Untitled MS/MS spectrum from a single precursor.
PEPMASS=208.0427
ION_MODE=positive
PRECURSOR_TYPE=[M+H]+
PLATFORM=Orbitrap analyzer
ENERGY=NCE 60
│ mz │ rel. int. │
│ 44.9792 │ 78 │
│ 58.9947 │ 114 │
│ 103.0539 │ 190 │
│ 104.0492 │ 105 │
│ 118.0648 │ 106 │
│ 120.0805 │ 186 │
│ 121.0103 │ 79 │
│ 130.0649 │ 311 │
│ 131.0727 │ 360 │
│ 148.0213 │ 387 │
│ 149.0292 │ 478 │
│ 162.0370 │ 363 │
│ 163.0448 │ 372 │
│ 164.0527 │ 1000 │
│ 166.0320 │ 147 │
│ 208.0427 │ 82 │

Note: [M+H]+ assumed; M = 208.0427 - 1.0073 = 207.0354 Da.
4 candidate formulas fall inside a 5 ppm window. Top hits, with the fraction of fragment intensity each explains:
C10H9NO2S +0.1 ppm, 100%
C4H8F3NO5 -0.2 ppm, 18%
C8H3F2N5 -1.1 ppm, 0%
C5H10ClN5S +4.2 ppm, 8%
C4H8F3NO5 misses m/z 164.0527; C10H9NO2S gets it as C9H10NS+.
Final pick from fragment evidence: C10H9NO2S, at +0.1 ppm, RDBE 7.
My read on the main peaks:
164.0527 C9H10NS+, loss of carbon dioxide (CO2)
163.0448 C9H9NS+, loss of CHO2
162.0370 C9H8NS+, loss of formic acid (or H2O + CO) (CH2O2)
149.0292 C8H7NS+, loss of C2H3O2
148.0213 C8H6NS+, loss of C2H4O2
The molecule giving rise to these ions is Cc1ccnc2sc(C(=O)O)c(C)c12 (C10H9NO2S).
